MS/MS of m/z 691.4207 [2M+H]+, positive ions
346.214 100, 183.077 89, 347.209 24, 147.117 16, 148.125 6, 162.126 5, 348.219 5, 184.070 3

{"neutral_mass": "345.2052", "formula": "C19H27N3O3", "precursor_ion": "C38H55N6O6+", "fragments": "346.214 C19H28N3O3+; 183.077 C8H11N2O3+; 162.126 C11H16N+; 148.125 C11H16+; 147.117 C11H15+", "smiles": "COCCn1cc(CNCc2ccc(C(C)(C)C)cc2)c(=O)[nH]c1=O", "instrument": "Bruker timsTOF Pro 2", "collision_energy": "40 eV", "ccs": "263.5"}
